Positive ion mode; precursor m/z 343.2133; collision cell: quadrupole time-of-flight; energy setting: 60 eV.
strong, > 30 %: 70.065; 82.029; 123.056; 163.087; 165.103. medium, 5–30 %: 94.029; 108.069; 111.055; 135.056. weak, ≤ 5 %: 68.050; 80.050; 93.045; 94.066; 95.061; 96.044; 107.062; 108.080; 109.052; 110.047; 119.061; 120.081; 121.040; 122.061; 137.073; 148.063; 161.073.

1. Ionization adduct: [M+H]+
2. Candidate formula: C19H26N4O2
3. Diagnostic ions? 70.065 = pyrrolinium (proline/pyrrolidine immonium)
4. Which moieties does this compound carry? tertiary amine; pyridine; pyrrolidine
5. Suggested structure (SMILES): CCc1nocc1CN1CCC(Oc2cccnc2N2CCCC2)C1
